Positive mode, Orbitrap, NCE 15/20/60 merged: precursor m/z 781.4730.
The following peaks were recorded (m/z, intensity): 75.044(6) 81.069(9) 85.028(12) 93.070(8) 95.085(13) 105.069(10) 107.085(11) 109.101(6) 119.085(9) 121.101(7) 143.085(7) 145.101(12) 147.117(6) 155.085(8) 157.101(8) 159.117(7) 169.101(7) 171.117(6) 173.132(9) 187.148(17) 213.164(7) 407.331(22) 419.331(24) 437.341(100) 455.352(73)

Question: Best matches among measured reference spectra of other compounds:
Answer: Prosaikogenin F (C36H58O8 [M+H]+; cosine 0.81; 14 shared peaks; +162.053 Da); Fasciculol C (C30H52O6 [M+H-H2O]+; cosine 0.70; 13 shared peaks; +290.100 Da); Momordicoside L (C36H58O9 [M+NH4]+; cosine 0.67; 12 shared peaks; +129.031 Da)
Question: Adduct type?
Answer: [M+H]+
Question: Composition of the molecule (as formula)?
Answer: C42H68O13
Question: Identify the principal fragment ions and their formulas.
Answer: 455.352 C30H47O3+, 437.341 C30H45O2+, 419.331 C30H43O+, 407.331 C29H43O+, 187.148 C14H19+
Question: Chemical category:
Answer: Lipids and lipid-like molecules / Prenol lipids
Question: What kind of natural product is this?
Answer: Terpenoids; Triterpenoids
Question: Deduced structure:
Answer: CC1OC(OC2CCC3(C)C(CCC4(C)C3C=CC3=C5CC(C)(C)CCC5(CO)C(O)CC34C)C2(C)CO)C(O)C(OC2OC(CO)C(O)C(O)C2O)C1O
Question: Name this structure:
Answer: saikosaponin B
